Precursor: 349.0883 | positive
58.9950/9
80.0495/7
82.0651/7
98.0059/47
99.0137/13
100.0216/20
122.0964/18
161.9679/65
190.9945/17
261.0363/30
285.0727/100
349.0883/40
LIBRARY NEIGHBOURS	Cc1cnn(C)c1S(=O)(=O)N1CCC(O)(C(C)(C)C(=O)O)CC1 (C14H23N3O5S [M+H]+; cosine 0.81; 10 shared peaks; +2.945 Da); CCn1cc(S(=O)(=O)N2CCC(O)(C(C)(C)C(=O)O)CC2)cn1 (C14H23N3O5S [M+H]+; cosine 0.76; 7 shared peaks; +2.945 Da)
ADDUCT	[M+H]+
FORMULA	C13H20N2O5S2
FRAGMENTS	285.0727 C12H17N2O2S2+, 261.0363 C9H13N2O3S2+, 161.9679 C4H4NO2S2+, 100.0216 C4H6NS+, 98.0059 C4H4NS+
GROUPS	carboxylic acid; alcohol; sulfonamide; piperidine; thiazole
NAME	2-{4-hydroxy-1-[(2-methyl-1,3-thiazol-5-yl)sulfonyl]piperidin-4-yl}-2-methylpropanoic acid
SMILES	Cc1ncc(S(=O)(=O)N2CCC(O)(C(C)(C)C(=O)O)CC2)s1
INSTRUMENT	Orbitrap ID-X
COLLISION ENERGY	merged NCE 20/30/60
